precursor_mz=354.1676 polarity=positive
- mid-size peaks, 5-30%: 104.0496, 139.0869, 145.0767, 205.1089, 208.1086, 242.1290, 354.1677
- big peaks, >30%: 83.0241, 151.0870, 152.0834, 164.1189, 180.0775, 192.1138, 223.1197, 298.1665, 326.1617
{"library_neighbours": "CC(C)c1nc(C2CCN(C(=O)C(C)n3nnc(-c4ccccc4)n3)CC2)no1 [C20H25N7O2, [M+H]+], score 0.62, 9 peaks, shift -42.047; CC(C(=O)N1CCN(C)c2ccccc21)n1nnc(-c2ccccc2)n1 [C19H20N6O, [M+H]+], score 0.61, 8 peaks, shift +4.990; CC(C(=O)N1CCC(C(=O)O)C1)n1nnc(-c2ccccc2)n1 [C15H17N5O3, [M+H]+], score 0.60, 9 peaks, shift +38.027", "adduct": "[M+H]+", "neutral_mass": "353.1600", "formula": "C17H19N7O2", "fragments": "192.1138 C10H14N3O+; 164.1189 C9H14N3+; 83.0241 C3H3N2O+", "smiles": "Cc1noc(C2CCCN2C(=O)C(C)n2nnc(-c3ccccc3)n2)n1", "name": "1-[2-(3-methyl-1,2,4-oxadiazol-5-yl)pyrrolidin-1-yl]-2-(5-phenyl-2H-1,2,3,4-tetrazol-2-yl)propan-1-one", "instrument": "Bruker timsTOF Pro 2", "collision_energy": "20 eV", "ccs": "183.5"}
